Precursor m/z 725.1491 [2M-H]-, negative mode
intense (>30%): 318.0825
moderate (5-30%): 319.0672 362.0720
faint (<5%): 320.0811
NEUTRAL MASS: 363.0786
FORMULA: C17H15ClFN3O3
PRECURSOR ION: C34H29Cl2F2N6O6-
INSTRUMENT: Bruker timsTOF Pro 2
COLLISION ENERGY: stepped 20/40/60 eV
CCS: 262.2
